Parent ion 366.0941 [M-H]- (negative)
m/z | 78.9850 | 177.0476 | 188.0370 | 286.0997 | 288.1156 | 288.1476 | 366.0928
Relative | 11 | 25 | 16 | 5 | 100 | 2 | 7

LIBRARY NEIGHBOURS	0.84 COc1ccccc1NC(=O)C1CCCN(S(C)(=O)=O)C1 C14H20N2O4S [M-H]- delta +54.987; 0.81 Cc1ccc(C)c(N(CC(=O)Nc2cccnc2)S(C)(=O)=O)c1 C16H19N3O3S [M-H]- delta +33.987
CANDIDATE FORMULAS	C9H15F6N7S (0.0 ppm), C11H21F4N3O2S2 (+0.7 ppm), C16H21N3O3S2 (-2.9 ppm); 60 CHNOPSFCl formulas within 5 ppm
FORMULA	C16H21N3O3S2
SMILES	Cc1cc(C)c2sc(NC(=O)C3CCCCN3S(C)(=O)=O)nc2c1
INSTRUMENT	Orbitrap ID-X
COLLISION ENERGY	NCE 30%
